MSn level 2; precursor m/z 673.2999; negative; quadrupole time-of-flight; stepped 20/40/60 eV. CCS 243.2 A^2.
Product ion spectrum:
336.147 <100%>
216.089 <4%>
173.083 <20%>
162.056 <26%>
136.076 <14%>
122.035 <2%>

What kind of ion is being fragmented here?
[2M-H]-
Neutral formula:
C18H19N5O2
Major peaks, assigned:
336.147 C18H18N5O2-; 216.089 C10H10N5O-; 173.083 C9H9N4-; 162.056 C9H8NO2-; 136.076 C8H10NO-
What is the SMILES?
Cc1cc(NC(=O)NCCc2cccc(O)c2)n(-c2ccccn2)n1
